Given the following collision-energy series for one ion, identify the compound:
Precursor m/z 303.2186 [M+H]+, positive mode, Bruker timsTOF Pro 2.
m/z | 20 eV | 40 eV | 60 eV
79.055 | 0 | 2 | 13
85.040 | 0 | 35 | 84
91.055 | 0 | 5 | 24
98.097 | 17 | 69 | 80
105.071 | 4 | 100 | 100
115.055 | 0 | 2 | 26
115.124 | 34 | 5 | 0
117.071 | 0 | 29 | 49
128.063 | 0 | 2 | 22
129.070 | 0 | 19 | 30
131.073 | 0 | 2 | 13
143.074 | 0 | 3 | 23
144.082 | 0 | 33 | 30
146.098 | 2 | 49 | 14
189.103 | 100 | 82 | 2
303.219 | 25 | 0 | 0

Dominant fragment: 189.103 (C11H13N2O+) at low energy, 105.071 (C8H9+) at high energy.
formula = C17H26N4O
smiles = NCC1CCN(C(=O)NCC2Cc3ccccc3CN2)CC1
